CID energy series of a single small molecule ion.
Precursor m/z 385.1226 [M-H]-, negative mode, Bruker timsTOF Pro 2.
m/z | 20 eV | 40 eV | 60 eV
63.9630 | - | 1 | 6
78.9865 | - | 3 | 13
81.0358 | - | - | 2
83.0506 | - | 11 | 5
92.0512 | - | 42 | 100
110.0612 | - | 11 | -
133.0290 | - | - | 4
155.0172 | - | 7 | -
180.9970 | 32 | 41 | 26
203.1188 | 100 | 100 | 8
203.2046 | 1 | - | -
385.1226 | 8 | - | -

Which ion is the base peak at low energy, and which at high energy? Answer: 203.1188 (C12H15N2O-) and 92.0512 (C6H6N-), respectively.
{"fragments": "203.1188 C12H15N2O-; 180.9970 C8H5O3S-; 110.0612 C6H8NO-; 92.0512 C6H6N-; 83.0506 C5H7O-; 78.9865 CH3O2S-", "formula": "C20H22N2O4S", "name": "1-(2-methanesulfonylbenzoyl)-N-phenylpiperidine-3-carboxamide", "smiles": "CS(=O)(=O)c1ccccc1C(=O)N1CCCC(C(=O)Nc2ccccc2)C1"}
